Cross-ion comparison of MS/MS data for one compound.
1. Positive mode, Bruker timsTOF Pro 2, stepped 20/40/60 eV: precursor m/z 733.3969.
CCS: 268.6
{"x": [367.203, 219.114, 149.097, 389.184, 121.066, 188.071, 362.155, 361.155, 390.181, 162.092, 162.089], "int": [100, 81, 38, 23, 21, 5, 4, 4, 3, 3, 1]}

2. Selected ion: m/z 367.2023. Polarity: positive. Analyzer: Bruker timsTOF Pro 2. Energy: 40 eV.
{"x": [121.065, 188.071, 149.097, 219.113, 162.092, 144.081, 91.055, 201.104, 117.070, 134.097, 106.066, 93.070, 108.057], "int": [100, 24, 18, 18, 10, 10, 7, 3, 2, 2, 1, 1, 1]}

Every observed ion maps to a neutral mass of 366.1948 from 733.3969 as [2M+H]+, 366.1950 from 367.2023 as [M+H]+.
Formula: C22H26N2O3
Fragments: from the [2M+H]+ precursor, 367.203 C22H27N2O3+, 219.114 C12H15N2O2+, 188.071 C11H10NO2+, 149.097 C10H13O+, 121.066 C8H9O+
Smiles: CCC(c1cccc(OC)c1)N(C)C(=O)c1ccc2c(c1)CCCC(=O)N2
